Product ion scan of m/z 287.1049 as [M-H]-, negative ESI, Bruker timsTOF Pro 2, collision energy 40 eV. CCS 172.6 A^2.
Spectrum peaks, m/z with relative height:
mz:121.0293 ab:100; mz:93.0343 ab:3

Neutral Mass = 288.1110
Formula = C15H16N2O4
Smiles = CCc1nc(C(=O)N2CCOc3cc(O)ccc3C2)co1
